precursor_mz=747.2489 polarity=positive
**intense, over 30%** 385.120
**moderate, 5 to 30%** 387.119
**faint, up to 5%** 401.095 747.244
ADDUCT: [2M+Na]+
NEUTRAL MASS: 362.1300
FORMULA: C18H22N2O4S
INSTRUMENT: Bruker timsTOF Pro 2
COLLISION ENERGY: 20 eV
CCS: 265.4
